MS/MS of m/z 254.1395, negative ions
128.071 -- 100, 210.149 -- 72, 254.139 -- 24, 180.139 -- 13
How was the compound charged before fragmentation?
[M-H]-
Monoisotopic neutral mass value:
255.1471
Empirical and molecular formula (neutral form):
C13H21NO4
What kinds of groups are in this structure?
carboxylic acid, amide, pyrrolidine
Structure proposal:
O=C(O)CC1CCCN1C(=O)CC1CCCCO1
Molecule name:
2-{1-[2-(oxan-2-yl)acetyl]pyrrolidin-2-yl}acetic acid
Instrument:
Bruker timsTOF Pro 2
CE:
20 eV
Collision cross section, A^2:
186.2
